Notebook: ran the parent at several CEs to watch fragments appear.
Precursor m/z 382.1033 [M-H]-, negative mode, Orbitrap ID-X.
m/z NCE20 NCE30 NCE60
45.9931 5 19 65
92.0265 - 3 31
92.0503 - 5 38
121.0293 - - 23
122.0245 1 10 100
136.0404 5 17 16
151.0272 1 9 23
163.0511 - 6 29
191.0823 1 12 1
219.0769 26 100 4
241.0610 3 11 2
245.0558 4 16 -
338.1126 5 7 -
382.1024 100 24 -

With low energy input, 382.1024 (C19H16N3O6-) is the prominent product ion; with high energy input, 122.0245 (C6H4NO2-) is.
1. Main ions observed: 245.0558 C12H9N2O4-; 241.0610 C13H9N2O3-; 219.0769 C11H11N2O3-; 191.0823 C10H11N2O2-; 163.0511 C8H7N2O2-; 151.0272 C7H5NO3-; 136.0404 C7H6NO2-; 122.0245 C6H4NO2-
2. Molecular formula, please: C19H17N3O6
3. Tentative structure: O=C(O)c1ccccc1NC(=O)C1CCCN1C(=O)c1ccc([N+](=O)[O-])cc1
